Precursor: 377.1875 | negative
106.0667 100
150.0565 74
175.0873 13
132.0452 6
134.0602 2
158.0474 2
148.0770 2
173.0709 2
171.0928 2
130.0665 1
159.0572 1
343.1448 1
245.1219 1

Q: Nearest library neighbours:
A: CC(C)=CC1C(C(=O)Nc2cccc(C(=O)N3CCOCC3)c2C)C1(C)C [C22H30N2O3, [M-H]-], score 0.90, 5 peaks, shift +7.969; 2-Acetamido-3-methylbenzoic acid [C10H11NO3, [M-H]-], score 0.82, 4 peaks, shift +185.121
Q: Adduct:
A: [M-H]-
Q: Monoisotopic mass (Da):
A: 378.1943
Q: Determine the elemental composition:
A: C23H26N2O3
Q: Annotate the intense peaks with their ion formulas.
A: 175.0873 C10H11N2O-, 132.0452 C8H6NO-, 106.0667 C7H8N-
Q: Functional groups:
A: amide, benzene ring, morpholine
Q: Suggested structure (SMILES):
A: Cc1c(NC(=O)C2(Cc3ccccc3)CC2)cccc1C(=O)N1CCOCC1
Q: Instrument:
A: Bruker timsTOF Pro 2
Q: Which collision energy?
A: 60 eV
Q: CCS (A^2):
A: 197.8
